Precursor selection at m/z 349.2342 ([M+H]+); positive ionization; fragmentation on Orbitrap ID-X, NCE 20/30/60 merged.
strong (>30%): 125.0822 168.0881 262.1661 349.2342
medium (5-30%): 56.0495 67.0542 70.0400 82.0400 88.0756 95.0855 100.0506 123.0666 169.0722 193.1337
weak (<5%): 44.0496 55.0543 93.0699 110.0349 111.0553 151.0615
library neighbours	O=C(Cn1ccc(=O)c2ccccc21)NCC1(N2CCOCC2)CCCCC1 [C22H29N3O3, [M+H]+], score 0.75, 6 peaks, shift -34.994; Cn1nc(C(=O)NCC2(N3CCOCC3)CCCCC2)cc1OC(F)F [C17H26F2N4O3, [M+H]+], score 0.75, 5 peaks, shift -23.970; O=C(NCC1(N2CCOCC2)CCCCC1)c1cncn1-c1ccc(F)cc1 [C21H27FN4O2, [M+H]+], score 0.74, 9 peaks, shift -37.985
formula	C17H28N6O2
smiles	O=C(NCC1(N2CCOCC2)CCCCC1)N1CCn2cnnc2C1
